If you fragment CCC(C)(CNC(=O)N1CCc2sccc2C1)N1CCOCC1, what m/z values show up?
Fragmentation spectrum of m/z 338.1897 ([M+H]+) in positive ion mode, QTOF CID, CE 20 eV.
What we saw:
+++, >30%: [251.1218 [C13H19N2OS+],338.1903 [C17H28N3O2S+]]
++, 5-30%: [166.0325 [C8H8NOS+],199.1446 [C10H19N2O2+],253.1197]
+, <5%: [88.0761 [C4H10NO+],140.0530 [C7H10NS+]]
